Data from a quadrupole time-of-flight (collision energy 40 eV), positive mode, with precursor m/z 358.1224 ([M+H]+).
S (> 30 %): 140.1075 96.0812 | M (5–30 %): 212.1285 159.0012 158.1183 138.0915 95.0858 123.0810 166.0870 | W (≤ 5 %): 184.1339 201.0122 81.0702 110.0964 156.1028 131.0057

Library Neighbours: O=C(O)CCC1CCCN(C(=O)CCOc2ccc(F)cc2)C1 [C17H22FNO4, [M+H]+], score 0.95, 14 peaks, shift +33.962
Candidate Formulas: C18H16F5NO (-0.2 ppm), C17H21ClFNO4 (+2.3 ppm), C9H24N7O2PS2 (-5.4 ppm), C17H22Cl2FN3 (-6.6 ppm); 85 CHNOPSFCl formulas within 10 ppm
Formula: C17H21ClFNO4
Groups: carboxylic acid; amide; benzene ring; piperidine; aryl fluoride; aryl chloride
Smiles: O=C(O)CCC1CCCN(C(=O)CCOc2ccc(F)cc2Cl)C1
